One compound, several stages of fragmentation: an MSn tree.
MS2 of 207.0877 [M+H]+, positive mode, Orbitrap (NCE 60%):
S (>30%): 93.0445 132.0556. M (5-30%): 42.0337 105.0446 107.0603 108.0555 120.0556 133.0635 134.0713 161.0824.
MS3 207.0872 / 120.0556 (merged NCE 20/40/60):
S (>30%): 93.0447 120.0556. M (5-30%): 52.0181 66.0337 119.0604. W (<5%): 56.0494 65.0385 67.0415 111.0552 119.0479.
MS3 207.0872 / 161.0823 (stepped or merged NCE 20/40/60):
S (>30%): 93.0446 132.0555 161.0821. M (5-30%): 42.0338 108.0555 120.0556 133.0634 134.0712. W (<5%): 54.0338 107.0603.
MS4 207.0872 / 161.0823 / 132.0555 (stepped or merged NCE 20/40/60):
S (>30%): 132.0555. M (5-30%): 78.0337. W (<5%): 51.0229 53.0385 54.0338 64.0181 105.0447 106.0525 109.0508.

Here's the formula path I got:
C9H11N4O2+, minus CH2O2 gives C8H9N4+, minus CH3N gives C7H6N3+
Composition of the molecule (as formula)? C9H10N4O2
Best-matching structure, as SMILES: Cn1cc(-c2ccn(CC(=O)O)n2)cn1
